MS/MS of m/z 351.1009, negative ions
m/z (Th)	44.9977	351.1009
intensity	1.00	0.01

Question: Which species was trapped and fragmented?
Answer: [M+HCOO]-
Question: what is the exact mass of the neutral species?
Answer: 306.1038
Question: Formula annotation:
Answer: C15H18N2O3S
Question: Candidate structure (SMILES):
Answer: CC(C)CS(=O)(=O)C1CN(C(=O)c2ccc(C#N)cc2)C1
Question: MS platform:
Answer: Orbitrap ID-X
Question: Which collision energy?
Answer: NCE 15%
